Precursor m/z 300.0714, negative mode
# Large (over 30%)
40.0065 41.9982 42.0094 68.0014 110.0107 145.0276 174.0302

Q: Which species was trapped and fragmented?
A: [M-H]-
Q: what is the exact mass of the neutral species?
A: 301.0787
Q: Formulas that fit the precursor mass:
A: C11H10F3N5O2 (+0.1 ppm), C16H13ClFN3 (+1.6 ppm), C11H18F3NOS2 (+1.6 ppm), C12H14F2N3O2P (-1.6 ppm), C15H18Cl2FN (-4.5 ppm); 22 CHNOPSFCl formulas within 5 ppm
Q: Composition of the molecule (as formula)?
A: C11H10F3N5O2
Q: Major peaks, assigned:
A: 145.0276 C7H4F3-, 110.0107 C2N5O-, 41.9982 CNO-
Q: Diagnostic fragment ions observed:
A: 41.9982 = cyanate
Q: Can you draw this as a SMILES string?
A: COC(C(=O)Nc1nn[nH]n1)c1ccccc1C(F)(F)F
Q: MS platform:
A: Orbitrap ID-X
Q: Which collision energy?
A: NCE 60%
